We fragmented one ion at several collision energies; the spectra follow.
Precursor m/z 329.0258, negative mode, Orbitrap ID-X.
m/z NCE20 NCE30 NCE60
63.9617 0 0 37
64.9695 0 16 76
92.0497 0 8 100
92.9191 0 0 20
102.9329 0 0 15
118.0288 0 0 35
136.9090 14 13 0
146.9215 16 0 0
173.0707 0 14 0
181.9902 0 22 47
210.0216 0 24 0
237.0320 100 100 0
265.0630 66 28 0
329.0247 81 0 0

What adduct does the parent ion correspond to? [M-H]-. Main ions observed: 265.0630 C12H13N2O3S-, 237.0320 C10H9N2O3S-, 210.0216 C9H8NO3S-. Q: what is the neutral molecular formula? C12H14N2O5S2. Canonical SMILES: O=C1CCS(=O)(=O)N1c1ccc(S(=O)(=O)NC2CC2)cc1.
